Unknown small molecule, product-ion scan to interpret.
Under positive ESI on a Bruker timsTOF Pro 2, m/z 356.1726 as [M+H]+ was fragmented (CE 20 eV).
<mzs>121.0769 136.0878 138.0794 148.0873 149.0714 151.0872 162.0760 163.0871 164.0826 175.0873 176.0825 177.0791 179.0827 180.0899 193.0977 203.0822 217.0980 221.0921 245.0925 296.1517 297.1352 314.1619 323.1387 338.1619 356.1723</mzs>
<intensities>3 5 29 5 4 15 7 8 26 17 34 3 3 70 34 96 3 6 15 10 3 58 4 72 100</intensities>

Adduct [M+H]+ -> M = 356.1726 - 1.0073 = 355.1653 Da
Of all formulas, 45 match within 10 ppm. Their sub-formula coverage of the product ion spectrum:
C10H23ClFN9O2 +1.7 ppm, 70%
C18H21N5O3 +2.5 ppm, 96%
C15H25ClF3N3O +4.2 ppm, 69%
C13H22ClN9O +4.9 ppm, 90%
C12H22N9O2P +5.4 ppm, 81%
Top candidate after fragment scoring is C18H21N5O3 at +2.5 ppm with RDBE 11.
Breaking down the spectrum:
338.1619 C18H20N5O2+, loss of water (H2O)
314.1619 C16H20N5O2+, loss of ketene (C2H2O)
203.0822 C11H11N2O2+, loss of C7H11N3O
193.0977 C10H13N2O2+, loss of C8H9N3O
176.0825 C9H10N3O+, loss of C9H12N2O2
175.0873 C10H11N2O+, loss of C8H11N3O2
164.0826 C8H10N3O+, loss of C10H12N2O2
Annotated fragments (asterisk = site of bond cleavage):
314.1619 *Nc1ccc(OC)cc1NCc1cc(-c2cnn(C)c2C)no1
203.0822 *c1cc(CNc2cc(OC)ccc2*)on1
193.0977 *CNc1cc(OC)ccc1NC(C)=O
176.0825 *Cc1cc(-c2cnn(C)c2C)no1
On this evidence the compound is N-[2-({[3-(1,5-dimethyl-1H-pyrazol-4-yl)-1,2-oxazol-5-yl]methyl}amino)-4-methoxyphenyl]acetamide (C18H21N5O3), SMILES COc1ccc(NC(C)=O)c(NCc2cc(-c3cnn(C)c3C)no2)c1.
